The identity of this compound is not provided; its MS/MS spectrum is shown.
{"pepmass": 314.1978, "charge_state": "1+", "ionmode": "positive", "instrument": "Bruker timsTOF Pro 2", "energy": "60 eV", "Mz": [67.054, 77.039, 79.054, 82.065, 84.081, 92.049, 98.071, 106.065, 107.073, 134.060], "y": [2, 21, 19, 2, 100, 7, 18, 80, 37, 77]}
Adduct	[M+H]+
Neutral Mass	313.1903
Precursor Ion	C17H24N5O+
Fragments	134.060 C8H8NO+; 107.073 C7H9N+; 106.065 C7H8N+; 98.071 C4H8N3+; 92.049 C6H6N+; 84.081 C5H10N+; 77.039 C6H5+
Diagnostic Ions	84.081 = tetrahydropyridinium (piperidine type)
Formula	C17H23N5O
Rdbe	9
Groups	amide; pyridine; piperidine
Smiles	C1(n2nc(C)nc2C)CCCN(C(=O)Cc2ccc(C)nc2)C1
